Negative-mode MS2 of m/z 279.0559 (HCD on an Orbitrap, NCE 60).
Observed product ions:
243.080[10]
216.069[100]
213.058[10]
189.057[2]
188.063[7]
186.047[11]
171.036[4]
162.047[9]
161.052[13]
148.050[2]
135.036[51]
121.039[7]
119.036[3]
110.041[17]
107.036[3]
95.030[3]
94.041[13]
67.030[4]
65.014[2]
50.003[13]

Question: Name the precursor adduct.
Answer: [M+Cl]-
Question: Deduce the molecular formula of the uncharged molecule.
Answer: C11H9FN6
Question: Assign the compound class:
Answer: Pyrazolo3,4-dpyrimidines
Question: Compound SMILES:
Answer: c1(F)ccc(Nc2[nH]nc3ncnc(N)c23)cc1
